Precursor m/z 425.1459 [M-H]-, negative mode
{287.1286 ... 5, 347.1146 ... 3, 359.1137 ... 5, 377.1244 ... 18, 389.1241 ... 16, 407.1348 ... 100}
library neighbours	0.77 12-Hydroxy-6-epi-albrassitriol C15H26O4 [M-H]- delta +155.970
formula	C20H26O10
precursor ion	C20H25O10-
fragments	407.1348 C20H23O9-; 389.1241 C20H21O8-; 377.1244 C19H21O8-
np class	Terpenoids; Triterpenoids; Quassinoids
smiles	C1(O)C(O)C2C3(C)C(O)C(=O)C=C(C)C3CC3OC(=O)C(O)C4(O)C1(CO)OCC324
name	yadanziolide A
reported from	Brucea javanica, Brucea mollis
instrument	Orbitrap ID-X
collision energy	NCE 15
